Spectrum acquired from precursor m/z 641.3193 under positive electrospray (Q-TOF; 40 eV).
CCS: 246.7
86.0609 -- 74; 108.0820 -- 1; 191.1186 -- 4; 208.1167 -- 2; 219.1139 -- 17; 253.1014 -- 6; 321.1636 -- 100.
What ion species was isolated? [2M+H]+
Neutral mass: 320.1558
Elemental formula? C17H24N2O2S
Identify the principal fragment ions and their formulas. 219.1139 C12H15N2O2+; 191.1186 C11H15N2O+; 86.0609 C4H8NO+
SMILES: O=C(Nc1cccc(CSC2CCCC2)c1)C1COCCN1
